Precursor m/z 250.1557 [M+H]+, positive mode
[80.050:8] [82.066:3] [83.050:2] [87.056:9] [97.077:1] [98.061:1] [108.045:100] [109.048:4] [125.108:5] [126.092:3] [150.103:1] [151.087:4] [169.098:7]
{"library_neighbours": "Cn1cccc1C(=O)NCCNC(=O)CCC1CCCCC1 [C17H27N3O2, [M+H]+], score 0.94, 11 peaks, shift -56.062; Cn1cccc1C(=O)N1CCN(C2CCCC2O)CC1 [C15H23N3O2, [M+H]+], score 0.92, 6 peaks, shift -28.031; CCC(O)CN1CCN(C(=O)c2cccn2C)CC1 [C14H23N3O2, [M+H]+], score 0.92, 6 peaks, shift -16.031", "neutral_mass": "249.1477", "candidate_formulas": "C13H19N3O2 (+2.8 ppm), C11H24NO3P (-3.8 ppm), C12H24ClNO2 (-4.5 ppm), C8H20ClN7 (+6.2 ppm); 5 CHNOPSFCl formulas within 10 ppm", "formula": "C13H19N3O2", "fragments": "169.098 C8H13N2O2+; 125.108 C7H13N2+; 108.045 C6H6NO+; 87.056 C3H7N2O+; 80.050 C5H6N+", "smiles": "Cn1cccc1C(=O)NCCNC(=O)C1CCC1", "instrument": "Bruker timsTOF Pro 2", "collision_energy": "20/40/60 eV combined"}
